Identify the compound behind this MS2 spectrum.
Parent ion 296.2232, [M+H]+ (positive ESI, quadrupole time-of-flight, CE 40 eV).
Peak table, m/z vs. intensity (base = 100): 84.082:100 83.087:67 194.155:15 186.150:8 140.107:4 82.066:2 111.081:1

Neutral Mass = 295.2147
Precursor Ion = C17H30NO3+
Fragments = 194.155 C12H20NO+, 186.150 C10H20NO2+, 140.107 C8H14NO+, 84.082 C5H10N+, 83.087 C6H11+
Diagnostic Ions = 84.082 = tetrahydropyridinium (piperidine type)
Formula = C17H29NO3
Smiles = O=C(C1CCCCC1)N1CCC(OCC2CCCO2)CC1
